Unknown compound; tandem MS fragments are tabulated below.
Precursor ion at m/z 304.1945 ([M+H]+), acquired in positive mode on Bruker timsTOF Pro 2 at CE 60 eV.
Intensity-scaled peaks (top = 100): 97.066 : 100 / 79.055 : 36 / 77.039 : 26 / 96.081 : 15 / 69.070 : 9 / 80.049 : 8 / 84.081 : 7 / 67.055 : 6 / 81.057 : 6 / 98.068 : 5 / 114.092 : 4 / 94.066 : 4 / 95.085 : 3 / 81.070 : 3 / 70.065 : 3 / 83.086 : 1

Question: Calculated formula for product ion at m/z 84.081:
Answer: C5H10N+
Question: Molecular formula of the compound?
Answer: C15H29NO3S
Question: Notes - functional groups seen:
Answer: secondary amine
Question: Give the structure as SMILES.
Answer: CC1CCC(NCC2(S(C)(=O)=O)CCOCC2)CC1C
